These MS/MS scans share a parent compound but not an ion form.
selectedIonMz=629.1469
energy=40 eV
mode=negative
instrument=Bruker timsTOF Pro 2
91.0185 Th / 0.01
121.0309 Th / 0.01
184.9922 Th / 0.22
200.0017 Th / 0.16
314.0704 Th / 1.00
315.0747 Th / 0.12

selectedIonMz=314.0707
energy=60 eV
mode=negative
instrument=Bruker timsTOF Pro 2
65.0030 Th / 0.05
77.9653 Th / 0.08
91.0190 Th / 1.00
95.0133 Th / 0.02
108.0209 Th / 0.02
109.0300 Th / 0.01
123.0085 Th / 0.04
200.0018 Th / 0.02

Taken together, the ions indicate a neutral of 315.0771 from 629.1469 as [2M-H]-; 315.0780 from 314.0707 as [M-H]-.
FORMULA: C13H17NO6S
FRAGMENTS: from the [2M-H]- precursor, 314.0704 C13H16NO6S-; 200.0017 C7H6NO4S-; 184.9922 C7H5O4S-
SMILES: CC(C)CC(NS(=O)(=O)c1cccc2c1OCO2)C(=O)O
NAME: (2R)-2-(1,3-dioxaindane-4-sulfonamido)-4-methylpentanoic acid
